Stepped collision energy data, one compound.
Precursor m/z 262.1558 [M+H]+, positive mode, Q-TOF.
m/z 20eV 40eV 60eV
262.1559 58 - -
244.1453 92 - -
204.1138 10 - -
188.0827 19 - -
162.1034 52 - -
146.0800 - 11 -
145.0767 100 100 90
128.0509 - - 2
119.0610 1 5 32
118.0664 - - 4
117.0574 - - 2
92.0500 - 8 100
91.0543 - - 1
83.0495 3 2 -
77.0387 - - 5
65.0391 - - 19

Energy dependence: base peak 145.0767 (C9H9N2+) at low CE -> 92.0500 (C6H6N+) at high CE.
Question: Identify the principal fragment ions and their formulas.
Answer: 244.1453 C14H18N3O+, 188.0827 C10H10N3O+, 162.1034 C9H12N3+, 145.0767 C9H9N2+, 119.0610 C7H7N2+, 92.0500 C6H6N+, 65.0391 C5H5+
Question: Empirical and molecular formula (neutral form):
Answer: C14H19N3O2
Question: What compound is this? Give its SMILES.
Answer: C(C)(NC(=O)CC(C)(C)O)c1nc2ccccc2[nH]1
